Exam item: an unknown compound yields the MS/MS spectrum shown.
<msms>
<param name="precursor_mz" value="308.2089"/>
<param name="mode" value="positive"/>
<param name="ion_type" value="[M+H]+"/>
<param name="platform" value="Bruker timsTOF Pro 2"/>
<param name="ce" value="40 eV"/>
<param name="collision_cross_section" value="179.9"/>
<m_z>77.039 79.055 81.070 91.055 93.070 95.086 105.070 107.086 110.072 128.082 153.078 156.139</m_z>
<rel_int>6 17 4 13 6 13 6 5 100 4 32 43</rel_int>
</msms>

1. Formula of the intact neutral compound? C15H25N5O2
2. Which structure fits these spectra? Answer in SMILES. CCc1nc(CNC(=O)N2CC(COC)(C3CCC3)C2)n[nH]1
3. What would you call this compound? 3-cyclobutyl-N-[(5-ethyl-1H-1,2,4-triazol-3-yl)methyl]-3-(methoxymethyl)azetidine-1-carboxamide
